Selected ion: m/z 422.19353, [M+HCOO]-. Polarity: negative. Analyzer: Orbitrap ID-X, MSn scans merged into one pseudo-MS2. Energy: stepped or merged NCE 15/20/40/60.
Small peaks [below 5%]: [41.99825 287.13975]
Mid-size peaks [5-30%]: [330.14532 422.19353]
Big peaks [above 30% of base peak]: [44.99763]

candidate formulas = C18H33FNO2PS (-0.1 ppm), C10H29FN7O5P (+0.4 ppm), C10H29F2N9S2 (-0.6 ppm), C19H27N3O5 (+0.7 ppm); 29 CHNOPSFCl formulas within 5 ppm
formula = C19H27N3O5
fragments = 330.14532 C17H20N3O4-; 44.99763 CHO2-; 41.99825 CNO-
diagnostic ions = 41.99825 = cyanate
smiles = CCOC(=O)CCNC(=O)NCC1CC(=O)N(c2ccc(OCC)cc2)C1
